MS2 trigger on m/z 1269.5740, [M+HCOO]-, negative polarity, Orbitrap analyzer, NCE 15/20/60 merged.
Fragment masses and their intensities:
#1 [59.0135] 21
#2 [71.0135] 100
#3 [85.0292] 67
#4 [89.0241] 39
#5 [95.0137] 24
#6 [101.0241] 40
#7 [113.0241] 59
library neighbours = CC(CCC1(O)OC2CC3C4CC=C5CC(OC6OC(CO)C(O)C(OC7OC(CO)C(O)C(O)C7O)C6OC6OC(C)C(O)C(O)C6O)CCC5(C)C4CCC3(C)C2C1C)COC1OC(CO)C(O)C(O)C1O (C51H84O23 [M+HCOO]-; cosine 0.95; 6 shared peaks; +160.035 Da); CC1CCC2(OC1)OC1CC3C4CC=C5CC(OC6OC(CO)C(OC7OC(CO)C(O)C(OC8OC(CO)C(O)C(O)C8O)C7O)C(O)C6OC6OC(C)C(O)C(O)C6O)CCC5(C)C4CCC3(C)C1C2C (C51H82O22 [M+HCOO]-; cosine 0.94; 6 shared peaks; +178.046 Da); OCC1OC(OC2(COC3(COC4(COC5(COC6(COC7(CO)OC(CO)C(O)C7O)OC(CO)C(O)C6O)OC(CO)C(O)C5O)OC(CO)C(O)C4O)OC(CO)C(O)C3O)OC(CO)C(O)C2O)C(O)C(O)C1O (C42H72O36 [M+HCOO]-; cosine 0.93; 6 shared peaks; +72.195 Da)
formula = C57H92O28
precursor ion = C58H93O30-
fragments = 113.0241 C5H5O3-, 101.0241 C4H5O3-, 95.0137 C5H3O2-, 89.0241 C3H5O3-, 85.0292 C4H5O2-, 71.0135 C3H3O2-, 59.0135 C2H3O2-
class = Steroids and steroid derivatives / Steroidal glycosides
np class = Terpenoids / Steroids
smiles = CC1OC(OC2C(CO)OC(OC3CCC4(C)C(=CCC5C4CCC4(C)C5CC5OC6(CCC(C)(COC7OC(CO)C(O)C(O)C7O)O6)C(C)C54)C3)C(OC3OC(CO)C(O)C(OC4OC(CO)C(O)C(O)C4O)C3O)C2O)C(O)C(O)C1O
